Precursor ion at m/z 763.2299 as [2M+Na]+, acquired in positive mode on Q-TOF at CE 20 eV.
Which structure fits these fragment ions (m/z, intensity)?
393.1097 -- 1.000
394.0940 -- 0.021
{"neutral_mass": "370.1212", "formula": "C17H18N6O2S"}
